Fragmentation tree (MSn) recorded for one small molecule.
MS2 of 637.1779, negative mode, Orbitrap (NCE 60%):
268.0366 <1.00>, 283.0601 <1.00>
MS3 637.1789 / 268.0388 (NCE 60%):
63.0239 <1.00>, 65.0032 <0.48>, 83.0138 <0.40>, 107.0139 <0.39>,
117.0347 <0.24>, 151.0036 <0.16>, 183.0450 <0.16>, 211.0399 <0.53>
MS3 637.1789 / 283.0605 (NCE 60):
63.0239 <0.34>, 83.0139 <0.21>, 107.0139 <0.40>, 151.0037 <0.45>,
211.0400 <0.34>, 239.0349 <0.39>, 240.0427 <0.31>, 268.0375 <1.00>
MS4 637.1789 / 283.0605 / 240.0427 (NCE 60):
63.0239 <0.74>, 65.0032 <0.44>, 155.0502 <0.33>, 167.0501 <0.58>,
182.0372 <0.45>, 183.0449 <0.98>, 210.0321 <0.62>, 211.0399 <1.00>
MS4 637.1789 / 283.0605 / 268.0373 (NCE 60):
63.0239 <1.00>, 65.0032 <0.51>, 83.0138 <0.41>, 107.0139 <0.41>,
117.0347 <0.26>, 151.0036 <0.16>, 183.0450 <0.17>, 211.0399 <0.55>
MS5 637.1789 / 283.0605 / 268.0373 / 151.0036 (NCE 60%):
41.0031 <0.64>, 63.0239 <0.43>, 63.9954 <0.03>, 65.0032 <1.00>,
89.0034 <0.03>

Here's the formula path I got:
C29H33O16-, minus C14H25O11 gives C15H8O5-
C29H33O16-, minus C13H22O11 gives C16H11O5-, minus C2H3O gives C14H8O4-
C29H33O16-, minus C13H22O11 gives C16H11O5-, minus CH3 gives C15H8O5-
ADDUCT: [M+HCOO]-
FORMULA: C28H32O14
CLASS: Phenylpropanoids and polyketides / Flavonoids
NP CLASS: Shikimates and Phenylpropanoids > Flavonoids
NAME: Linarin
SMILES: COc1ccc(-c2cc(=O)c3c(O)cc(OC4OC(COC5OC(C)C(O)C(O)C5O)C(O)C(O)C4O)cc3o2)cc1
REPORTED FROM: Buddleja officinalis, Cirsium japonicum and 30 more
